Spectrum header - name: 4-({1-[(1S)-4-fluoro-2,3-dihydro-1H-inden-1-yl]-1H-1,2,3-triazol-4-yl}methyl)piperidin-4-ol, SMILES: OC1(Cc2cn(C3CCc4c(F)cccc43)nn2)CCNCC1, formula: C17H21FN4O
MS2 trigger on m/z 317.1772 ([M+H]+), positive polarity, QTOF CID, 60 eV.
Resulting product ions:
major (30-100%):
109.0456 [C7H6F+] 115.0546 [C9H7+] 133.0448 [C9H6F+] 135.0610 [C9H8F+]
moderate (5-30%):
79.0548 [C6H7+] 81.0709 [C6H9+] 93.0576 136.0879
